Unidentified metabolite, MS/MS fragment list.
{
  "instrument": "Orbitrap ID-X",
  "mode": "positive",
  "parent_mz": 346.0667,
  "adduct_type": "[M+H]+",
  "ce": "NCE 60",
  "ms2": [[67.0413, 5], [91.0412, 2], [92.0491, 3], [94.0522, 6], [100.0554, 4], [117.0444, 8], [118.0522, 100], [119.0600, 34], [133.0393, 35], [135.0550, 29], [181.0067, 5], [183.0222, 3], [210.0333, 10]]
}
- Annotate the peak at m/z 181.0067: C7H5N2O2S+
- Going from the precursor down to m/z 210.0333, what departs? C5H6F2O2
- Which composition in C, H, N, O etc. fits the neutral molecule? C13H13F2N3O4S
- Top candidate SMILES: O=C(O)C1CN(S(=O)(=O)c2c[nH]c3ncccc23)CCC1(F)F
